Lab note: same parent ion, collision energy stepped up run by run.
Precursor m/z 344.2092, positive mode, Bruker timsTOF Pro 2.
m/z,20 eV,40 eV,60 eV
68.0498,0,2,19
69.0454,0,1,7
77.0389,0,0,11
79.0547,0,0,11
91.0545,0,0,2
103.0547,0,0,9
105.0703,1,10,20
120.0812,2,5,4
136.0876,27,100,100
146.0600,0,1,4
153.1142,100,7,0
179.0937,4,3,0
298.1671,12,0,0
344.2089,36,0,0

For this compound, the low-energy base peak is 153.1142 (C7H13N4+) and the high-energy base peak is 136.0876 (C7H10N3+).
ADDUCT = [M+H]+
FORMULA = C18H25N5O2
NAME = 1-{[3-(ethoxymethyl)phenyl]methyl}-3-{2-methyl-5H,6H,7H,8H-[1,2,4]triazolo[1,5-a]pyridin-8-yl}urea
SMILES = CCOCc1cccc(CNC(=O)NC2CCCn3nc(C)nc32)c1
